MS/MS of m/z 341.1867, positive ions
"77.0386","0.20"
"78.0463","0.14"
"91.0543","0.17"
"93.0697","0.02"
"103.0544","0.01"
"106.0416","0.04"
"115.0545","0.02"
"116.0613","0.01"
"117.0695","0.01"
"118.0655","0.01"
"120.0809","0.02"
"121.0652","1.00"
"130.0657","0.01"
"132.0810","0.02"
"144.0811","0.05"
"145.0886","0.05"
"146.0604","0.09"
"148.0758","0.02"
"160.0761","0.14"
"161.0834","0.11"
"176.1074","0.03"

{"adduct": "[M+H]+", "formula": "C20H24N2O3", "precursor_ion": "C20H25N2O3+", "fragments": "121.0652 C8H9O+, 91.0543 C7H7+, 77.0386 C6H5+", "smiles": "COc1ccc(CNC(=O)CNc2c(OC)ccc3c2CCC3)cc1", "instrument": "Bruker timsTOF Pro 2", "collision_energy": "60 eV", "ccs": "188.8"}
